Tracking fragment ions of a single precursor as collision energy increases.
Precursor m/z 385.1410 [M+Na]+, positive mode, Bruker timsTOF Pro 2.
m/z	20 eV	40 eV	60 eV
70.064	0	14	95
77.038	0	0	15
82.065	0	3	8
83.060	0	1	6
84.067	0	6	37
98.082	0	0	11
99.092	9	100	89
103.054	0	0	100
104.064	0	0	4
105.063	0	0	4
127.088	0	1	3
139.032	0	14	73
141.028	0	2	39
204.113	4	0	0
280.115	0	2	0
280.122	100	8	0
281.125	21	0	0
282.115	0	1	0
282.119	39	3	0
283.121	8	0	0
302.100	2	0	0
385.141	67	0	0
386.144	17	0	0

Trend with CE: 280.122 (C14H19ClN3O+) dominant early, 103.054 (C8H7+) dominant late.
Q: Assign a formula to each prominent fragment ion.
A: 280.122 C14H19ClN3O+, 139.032 C8H8Cl+, 103.054 C8H7+, 99.092 C5H11N2+, 84.067 C4H8N2+, 77.038 C6H5+, 70.064 C4H8N+
Q: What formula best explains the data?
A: C18H23ClN4O2
Q: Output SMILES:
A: o1nc(CN2CCN(C(=O)NC(C)c3cccc(Cl)c3)CC2)cc1C
